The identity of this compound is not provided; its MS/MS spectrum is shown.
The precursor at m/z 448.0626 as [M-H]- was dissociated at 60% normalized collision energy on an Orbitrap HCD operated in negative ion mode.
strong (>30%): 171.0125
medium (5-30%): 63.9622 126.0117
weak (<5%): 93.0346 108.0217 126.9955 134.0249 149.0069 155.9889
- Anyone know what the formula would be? C21H20ClNO6S
- Give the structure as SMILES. O(C)c1ccc(S(=O)(=O)C(CNC(=O)COc2ccc(Cl)cc2)c2ccco2)cc1
